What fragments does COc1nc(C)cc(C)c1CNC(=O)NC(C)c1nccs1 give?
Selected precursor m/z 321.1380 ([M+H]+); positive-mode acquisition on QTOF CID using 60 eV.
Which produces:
77.0389 35.3, 79.0548 13.8, 86.0063 17.5, 91.0547 19.3, 93.0708 25.9, 94.0661 11.0, 106.0660 25.2, 107.0740 45.8, 112.0226 100.0, 120.0816 79.3, 122.0972 35.4, 150.0925 20.8
CCS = 173.3
